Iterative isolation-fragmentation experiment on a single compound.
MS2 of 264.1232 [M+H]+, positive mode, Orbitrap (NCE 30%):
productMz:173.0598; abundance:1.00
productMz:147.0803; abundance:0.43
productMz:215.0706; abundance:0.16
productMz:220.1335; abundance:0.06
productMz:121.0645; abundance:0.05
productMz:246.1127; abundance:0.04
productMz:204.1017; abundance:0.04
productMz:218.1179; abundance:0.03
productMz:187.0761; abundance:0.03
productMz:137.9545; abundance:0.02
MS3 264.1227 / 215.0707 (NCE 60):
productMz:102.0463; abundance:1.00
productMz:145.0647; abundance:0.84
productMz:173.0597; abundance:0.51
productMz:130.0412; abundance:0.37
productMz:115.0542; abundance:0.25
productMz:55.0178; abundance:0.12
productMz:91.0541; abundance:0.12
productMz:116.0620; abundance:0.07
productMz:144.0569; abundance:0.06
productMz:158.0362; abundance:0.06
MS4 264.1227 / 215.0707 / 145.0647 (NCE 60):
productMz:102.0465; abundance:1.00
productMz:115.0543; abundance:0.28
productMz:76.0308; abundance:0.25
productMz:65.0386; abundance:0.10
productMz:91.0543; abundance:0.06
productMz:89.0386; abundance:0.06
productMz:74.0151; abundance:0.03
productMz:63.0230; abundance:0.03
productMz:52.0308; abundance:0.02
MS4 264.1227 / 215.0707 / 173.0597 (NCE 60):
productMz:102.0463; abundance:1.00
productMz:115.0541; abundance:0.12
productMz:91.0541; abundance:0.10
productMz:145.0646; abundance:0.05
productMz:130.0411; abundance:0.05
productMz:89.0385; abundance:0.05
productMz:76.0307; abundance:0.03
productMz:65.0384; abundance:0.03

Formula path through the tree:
C14H18NO4+, minus CH7NO gives C13H11O3+, minus C3H2O2 gives C10H9O+
C14H18NO4+, minus CH7NO gives C13H11O3+, minus C2H2O gives C11H9O2+
Candidate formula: C14H17NO4
Assigned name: 2-(4-methoxyphenyl)-1-methyl-6-oxopiperidine-3-carboxylic acid
Proposed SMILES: COc1ccc(C2C(C(=O)O)CCC(=O)N2C)cc1
